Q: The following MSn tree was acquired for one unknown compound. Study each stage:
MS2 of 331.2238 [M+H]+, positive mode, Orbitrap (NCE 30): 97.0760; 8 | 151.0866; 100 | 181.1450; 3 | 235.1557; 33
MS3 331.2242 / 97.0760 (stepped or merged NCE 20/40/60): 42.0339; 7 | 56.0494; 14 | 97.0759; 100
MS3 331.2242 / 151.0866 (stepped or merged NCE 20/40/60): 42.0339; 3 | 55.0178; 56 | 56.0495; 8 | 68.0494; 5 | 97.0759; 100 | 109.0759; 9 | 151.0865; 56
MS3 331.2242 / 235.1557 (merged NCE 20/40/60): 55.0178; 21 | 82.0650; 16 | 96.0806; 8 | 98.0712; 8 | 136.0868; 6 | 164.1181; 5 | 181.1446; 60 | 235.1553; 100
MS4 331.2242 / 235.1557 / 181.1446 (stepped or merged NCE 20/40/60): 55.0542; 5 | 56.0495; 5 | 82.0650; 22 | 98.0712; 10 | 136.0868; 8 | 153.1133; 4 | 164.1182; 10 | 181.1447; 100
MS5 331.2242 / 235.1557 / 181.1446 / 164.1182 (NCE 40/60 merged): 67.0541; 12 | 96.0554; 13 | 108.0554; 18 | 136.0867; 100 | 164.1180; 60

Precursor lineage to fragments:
C17H27N6O+, minus C12H18N4O gives C5H9N2+
C17H27N6O+, minus C9H16N4 gives C8H11N2O+
C17H27N6O+, minus C5H8N2 gives C12H19N4O+, minus C3H2O gives C9H17N4+, minus H3N gives C9H14N3+
FORMULA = C17H26N6O
SMILES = CCn1cnnc1C1CCN(C(=O)CCn2nc(C)cc2C)CC1
NAME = 3-(3,5-DIMETHYL-1H-PYRAZOL-1-YL)-1-[4-(4-ETHYL-4H-1,2,4-TRIAZOL-3-YL)PIPERIDIN-1-YL]PROPAN-1-ONE
